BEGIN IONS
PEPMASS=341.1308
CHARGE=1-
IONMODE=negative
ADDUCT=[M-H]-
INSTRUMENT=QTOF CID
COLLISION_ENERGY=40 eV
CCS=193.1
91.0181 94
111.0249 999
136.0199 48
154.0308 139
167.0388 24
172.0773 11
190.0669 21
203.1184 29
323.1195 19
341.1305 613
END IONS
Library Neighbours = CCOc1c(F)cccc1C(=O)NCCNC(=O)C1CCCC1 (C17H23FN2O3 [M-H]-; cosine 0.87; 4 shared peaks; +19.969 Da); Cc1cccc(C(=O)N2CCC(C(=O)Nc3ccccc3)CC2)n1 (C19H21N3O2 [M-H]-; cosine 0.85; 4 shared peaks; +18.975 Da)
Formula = C19H19FN2O3
Smiles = O=C(NCC1CC(=O)N(Cc2ccccc2)C1)c1ccc(F)cc1O
